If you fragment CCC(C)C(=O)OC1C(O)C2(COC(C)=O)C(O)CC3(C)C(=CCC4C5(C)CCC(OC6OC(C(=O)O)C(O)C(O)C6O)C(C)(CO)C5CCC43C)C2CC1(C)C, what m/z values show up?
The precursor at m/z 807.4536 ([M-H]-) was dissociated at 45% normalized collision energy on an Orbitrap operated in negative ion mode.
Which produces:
59.0135 (21)
71.0135 (30)
75.0084 (87)
85.0292 (100)
87.0085 (14)
99.0084 (16)
101.0605 (77)
113.0242 (91)
